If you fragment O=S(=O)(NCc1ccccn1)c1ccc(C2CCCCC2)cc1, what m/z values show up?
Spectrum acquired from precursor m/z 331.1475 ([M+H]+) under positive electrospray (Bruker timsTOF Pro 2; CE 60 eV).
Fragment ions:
Dominant (over 30%): m/z 91.0555 [C7H7+]
Intermediate (5 to 30%): m/z 77.0399 [C6H5+]	79.0557 [C6H7+]	80.0508 [C5H6N+]	92.0520	105.0710 [C8H9+]	107.0615 [C6H7N2+]	115.0552 [C9H7+]	117.0709 [C9H9+]	129.0706 [C10H9+]	131.0867 [C10H11+]
Minor (up to 5%): m/z 81.0710 [C6H9+]
